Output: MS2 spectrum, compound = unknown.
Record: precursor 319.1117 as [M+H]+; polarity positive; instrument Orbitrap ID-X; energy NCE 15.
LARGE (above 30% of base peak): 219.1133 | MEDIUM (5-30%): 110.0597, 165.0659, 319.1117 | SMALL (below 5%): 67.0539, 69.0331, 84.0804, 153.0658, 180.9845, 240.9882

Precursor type [M+H]+; M(neutral) = 319.1117 - 1.0073 = 318.1044 Da.
Accurate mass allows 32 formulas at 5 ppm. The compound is C16H18N2O3S (+1.9 ppm, 9 rings plus double bonds).
Sub-formulas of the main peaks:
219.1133 C12H15N2O2+, loss of C4H4OS
165.0659 C8H9N2O2+, loss of C8H10OS
153.0658 C7H9N2O2+, loss of C9H10OS
110.0597 C6H8NO+, loss of C10H11NO2S
67.0539 C5H7+, loss of C11H12N2O3S
So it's O=C(c1cc(C2CC2)on1)N1CCC(Oc2ccsc2)CC1, which fits C16H18N2O3S.
